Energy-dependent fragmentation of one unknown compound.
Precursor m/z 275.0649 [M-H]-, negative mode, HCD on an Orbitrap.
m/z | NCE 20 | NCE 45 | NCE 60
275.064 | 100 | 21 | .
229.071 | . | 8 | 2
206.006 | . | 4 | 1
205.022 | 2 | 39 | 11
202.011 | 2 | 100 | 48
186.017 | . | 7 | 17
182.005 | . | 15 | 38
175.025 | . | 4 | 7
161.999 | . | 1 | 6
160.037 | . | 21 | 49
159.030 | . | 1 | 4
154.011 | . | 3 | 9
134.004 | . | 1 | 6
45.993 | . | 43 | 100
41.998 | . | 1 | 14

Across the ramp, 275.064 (C11H10F3N2O3-) is the base peak at the low end and 45.993 (NO2-) at the high end.
Question: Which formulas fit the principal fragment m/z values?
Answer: 160.037 C7H5F3N-; 45.993 NO2-; 41.998 CNO-
Question: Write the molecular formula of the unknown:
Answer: C11H11F3N2O3
Question: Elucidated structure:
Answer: CC(C)C(=O)Nc1ccc([N+](=O)[O-])c(C(F)(F)F)c1
Question: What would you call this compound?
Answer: flutamide
